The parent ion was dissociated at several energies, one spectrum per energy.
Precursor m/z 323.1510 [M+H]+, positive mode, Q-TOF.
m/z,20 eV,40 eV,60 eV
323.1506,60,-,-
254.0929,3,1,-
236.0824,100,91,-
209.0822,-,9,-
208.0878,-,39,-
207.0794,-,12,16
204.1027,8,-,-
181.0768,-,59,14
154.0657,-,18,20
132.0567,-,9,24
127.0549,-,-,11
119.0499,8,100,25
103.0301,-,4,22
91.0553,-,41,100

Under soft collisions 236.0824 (C14H10N3O+) leads; under hard collisions 91.0553 (C7H7+) leads.
Q: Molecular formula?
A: C18H18N4O2
Q: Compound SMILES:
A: N#Cc1cccnc1NCc1cccc(C(=O)N2CCOCC2)c1
